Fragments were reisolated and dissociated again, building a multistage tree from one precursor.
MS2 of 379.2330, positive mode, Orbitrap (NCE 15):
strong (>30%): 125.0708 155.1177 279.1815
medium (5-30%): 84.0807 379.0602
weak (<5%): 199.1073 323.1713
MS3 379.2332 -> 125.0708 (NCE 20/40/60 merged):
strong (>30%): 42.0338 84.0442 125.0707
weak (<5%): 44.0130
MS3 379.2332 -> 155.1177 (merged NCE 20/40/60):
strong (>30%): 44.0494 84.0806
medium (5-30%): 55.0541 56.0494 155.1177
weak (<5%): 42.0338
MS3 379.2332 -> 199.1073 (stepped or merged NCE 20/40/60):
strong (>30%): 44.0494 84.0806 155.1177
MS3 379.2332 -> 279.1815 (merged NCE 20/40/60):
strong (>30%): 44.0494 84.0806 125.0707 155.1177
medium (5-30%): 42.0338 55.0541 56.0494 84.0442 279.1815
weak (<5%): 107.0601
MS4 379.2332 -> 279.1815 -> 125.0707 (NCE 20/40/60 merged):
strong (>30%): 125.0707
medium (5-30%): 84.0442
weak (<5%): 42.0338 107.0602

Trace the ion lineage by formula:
C19H31N4O4+ -(C13H22N2O3)-> C6H9N2O+
C19H31N4O4+ -(C11H16N2O3)-> C8H15N2O+
C19H31N4O4+ -(C10H16N2O)-> C9H15N2O3+
C19H31N4O4+ -(C5H8O2)-> C14H23N4O2+ -(C8H14N2O)-> C6H9N2O+
Q: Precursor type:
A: [M+H]+
Q: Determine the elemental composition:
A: C19H30N4O4
Q: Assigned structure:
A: Cc1cc(OC2CCN(C(=O)C(C)NC(=O)OC(C)(C)C)CC2)nc(C)n1
